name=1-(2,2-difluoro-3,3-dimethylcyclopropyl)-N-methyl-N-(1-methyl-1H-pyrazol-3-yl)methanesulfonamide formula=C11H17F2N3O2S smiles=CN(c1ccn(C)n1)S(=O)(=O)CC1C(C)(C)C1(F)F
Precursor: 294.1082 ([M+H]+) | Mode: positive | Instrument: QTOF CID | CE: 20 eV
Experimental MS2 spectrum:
110.072:113
112.087:34 C5H10N3+
124.087:28
158.039:999 C5H8N3OS+
190.134:20
200.049:22 C7H10N3O2S+
274.103:140 C11H17FN3O2S+
294.109:154 C11H18F2N3O2S+
